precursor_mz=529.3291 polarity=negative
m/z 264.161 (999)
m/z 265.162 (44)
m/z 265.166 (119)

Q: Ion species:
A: [2M-H]-
Q: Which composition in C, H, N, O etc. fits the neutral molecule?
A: C15H23NO3
Q: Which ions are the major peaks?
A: 264.161 C15H22NO3-
Q: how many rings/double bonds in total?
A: 5
Q: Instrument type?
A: Bruker timsTOF Pro 2
Q: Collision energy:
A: 20 eV
Q: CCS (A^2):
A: 233.2
